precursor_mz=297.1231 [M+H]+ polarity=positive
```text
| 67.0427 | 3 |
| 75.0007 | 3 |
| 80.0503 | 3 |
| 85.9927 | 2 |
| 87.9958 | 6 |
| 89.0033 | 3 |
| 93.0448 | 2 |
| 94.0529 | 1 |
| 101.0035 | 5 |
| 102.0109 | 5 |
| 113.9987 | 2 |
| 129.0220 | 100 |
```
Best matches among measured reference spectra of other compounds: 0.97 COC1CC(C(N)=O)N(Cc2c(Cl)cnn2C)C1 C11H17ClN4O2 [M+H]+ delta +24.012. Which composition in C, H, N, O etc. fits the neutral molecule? C12H17ClN6O. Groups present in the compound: methoxy, tertiary amine, pyrrolidine, pyrazole, aryl chloride. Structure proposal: C1C(OC)C(c2c[nH]nn2)CN1Cc1c(Cl)cnn1C. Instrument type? Bruker timsTOF Pro 2. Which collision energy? 60 eV. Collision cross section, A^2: 164.4.
